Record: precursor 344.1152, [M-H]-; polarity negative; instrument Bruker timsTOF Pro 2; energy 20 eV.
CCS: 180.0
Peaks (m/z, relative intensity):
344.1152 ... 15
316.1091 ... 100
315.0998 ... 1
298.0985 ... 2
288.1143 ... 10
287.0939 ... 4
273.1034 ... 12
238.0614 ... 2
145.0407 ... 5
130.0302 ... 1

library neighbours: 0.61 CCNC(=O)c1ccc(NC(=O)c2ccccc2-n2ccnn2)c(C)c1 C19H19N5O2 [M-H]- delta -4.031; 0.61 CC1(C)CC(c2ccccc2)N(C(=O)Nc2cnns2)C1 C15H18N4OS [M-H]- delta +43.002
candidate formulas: C19H15N5O2 (-0.3 ppm), C10H17FN9O2P (-0.6 ppm), C10H21ClFN5O5 (+2.8 ppm), C10H24ClN5O4S (-3.7 ppm), C15H21ClFN3O3 (-8.9 ppm); 61 CHNOPSFCl formulas within 10 ppm
formula: C19H15N5O2
smiles: CN(C(=O)c1cc(-c2cccnc2)on1)c1cc(-c2ccccc2)[nH]n1
name: N-methyl-N-(5-phenyl-1H-pyrazol-3-yl)-5-(pyridin-3-yl)-1,2-oxazole-3-carboxamide
